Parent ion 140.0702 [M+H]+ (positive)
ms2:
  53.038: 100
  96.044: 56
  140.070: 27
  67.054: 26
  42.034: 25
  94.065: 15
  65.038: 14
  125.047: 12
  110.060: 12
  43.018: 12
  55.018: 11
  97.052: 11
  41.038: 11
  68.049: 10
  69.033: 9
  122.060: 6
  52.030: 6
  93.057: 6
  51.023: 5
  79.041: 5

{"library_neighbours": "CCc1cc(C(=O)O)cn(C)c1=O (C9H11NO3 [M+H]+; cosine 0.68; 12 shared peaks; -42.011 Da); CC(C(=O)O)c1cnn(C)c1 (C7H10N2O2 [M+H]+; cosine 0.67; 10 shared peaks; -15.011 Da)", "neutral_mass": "139.0633", "candidate_formulas": "C7H9NO2 (-2.9 ppm)", "formula": "C7H9NO2", "neutral_losses": "CH3 (a methyl radical) to 125.047", "smiles": "Cc1c(O)c(=O)ccn1C", "name": "deferiprone", "instrument": "Orbitrap ID-X", "collision_energy": "60% (normalized)"}
